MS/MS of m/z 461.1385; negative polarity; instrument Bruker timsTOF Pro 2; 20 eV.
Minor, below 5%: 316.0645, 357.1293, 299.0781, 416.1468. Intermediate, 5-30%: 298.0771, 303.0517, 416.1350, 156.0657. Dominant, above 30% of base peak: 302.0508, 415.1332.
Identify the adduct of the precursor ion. [M+HCOO]-
Neutral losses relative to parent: CH2O2 (formic acid from the adduct) to 415.1332
Predicted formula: C21H24N2O5S
Elucidated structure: CC(C)CNC(=O)COC(=O)c1cccc(S(=O)(=O)N2CCc3ccccc32)c1
